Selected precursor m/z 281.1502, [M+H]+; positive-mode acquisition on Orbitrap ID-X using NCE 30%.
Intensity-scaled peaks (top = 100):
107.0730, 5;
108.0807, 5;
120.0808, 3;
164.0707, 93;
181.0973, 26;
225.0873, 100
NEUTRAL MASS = 280.1423
PRECURSOR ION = C14H21N2O4+
FORMULA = C14H20N2O4
SMILES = Cc1cc(CC(NC(=O)OC(C)(C)C)C(=O)O)ccn1
